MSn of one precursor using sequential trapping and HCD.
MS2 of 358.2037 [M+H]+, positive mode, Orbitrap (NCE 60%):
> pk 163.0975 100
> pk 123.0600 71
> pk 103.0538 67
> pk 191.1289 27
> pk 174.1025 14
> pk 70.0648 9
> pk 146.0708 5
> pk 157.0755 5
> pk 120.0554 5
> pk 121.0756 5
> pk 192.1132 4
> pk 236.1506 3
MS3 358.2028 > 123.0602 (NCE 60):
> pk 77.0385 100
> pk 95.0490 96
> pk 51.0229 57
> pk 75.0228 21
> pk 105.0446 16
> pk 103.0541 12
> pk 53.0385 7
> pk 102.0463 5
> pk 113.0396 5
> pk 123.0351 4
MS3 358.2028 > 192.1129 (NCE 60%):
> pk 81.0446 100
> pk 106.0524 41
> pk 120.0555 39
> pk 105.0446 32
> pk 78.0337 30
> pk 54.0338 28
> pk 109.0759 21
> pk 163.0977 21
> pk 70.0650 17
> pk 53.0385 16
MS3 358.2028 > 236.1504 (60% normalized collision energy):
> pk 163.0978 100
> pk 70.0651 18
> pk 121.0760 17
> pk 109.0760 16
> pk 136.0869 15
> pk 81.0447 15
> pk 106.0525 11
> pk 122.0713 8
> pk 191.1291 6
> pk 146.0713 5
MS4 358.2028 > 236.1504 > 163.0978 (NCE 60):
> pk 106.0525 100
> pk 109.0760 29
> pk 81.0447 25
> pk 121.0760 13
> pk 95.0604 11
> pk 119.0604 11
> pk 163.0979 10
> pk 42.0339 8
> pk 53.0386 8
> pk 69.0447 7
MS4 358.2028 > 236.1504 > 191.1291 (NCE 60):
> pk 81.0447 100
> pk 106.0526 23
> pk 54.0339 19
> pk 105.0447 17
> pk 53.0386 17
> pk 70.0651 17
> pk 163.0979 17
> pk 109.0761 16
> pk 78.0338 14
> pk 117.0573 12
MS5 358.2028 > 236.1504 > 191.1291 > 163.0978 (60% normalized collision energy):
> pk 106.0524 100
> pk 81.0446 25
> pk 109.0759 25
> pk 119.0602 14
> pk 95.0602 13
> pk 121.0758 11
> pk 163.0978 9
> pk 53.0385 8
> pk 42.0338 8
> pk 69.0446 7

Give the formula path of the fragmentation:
C19H25FN5O+ -(C11H17N5O)-> C8H8F+
C19H25FN5O+ -(C9H11FN2)-> C10H14N3O+
C19H25FN5O+ -(C8H7F)-> C11H18N5O+ -(C3H7NO)-> C8H11N4+
C19H25FN5O+ -(C8H7F)-> C11H18N5O+ -(CH3NO)-> C10H15N4+ -(C2H4)-> C8H11N4+
formula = C19H24FN5O
name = 4-[(3R)-3-{[1-(2-fluorophenyl)ethyl]amino}pyrrolidin-1-yl]-5,6-dimethylpyrimidine-2-carboxamide
smiles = Cc1nc(C(N)=O)nc(N2CCC(NC(C)c3ccccc3F)C2)c1C
